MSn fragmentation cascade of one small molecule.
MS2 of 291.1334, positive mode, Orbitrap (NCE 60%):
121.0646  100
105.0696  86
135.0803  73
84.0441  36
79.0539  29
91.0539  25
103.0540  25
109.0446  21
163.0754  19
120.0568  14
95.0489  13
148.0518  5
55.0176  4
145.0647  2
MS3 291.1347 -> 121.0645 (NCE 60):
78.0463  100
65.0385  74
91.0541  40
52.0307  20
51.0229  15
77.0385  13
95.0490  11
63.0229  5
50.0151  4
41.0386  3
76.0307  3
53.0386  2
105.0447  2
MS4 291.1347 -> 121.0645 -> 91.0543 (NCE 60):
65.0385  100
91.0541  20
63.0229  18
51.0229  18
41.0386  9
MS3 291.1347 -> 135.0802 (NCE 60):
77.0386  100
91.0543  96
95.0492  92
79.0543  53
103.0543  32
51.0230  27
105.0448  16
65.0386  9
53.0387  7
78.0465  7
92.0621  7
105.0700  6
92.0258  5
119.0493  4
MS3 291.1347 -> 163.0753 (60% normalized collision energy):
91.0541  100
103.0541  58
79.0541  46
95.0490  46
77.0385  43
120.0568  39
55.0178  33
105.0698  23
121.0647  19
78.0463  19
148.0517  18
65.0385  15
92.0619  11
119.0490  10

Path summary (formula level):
C15H19N2O4+ -(C7H10N2O3)-> C8H9O+ -(CH2O)-> C7H7+
C15H19N2O4+ -(C6H8N2O3)-> C9H11O+
C15H19N2O4+ -(C5H8N2O2)-> C10H11O2+
{"adduct": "[M+H]+", "formula": "C15H18N2O4", "smiles": "C1(=O)CCC(NC(=O)CCc2cccc(OC)c2)C(=O)N1"}
